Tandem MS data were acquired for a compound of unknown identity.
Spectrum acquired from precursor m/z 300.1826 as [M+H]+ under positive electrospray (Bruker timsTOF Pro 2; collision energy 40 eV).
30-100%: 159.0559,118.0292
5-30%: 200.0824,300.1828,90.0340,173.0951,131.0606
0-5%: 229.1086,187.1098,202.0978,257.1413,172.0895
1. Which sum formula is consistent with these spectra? C16H21N5O
2. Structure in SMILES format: Cc1nc(C)n(-c2ccc(C(=O)N3CCCNCC3)cc2)n1
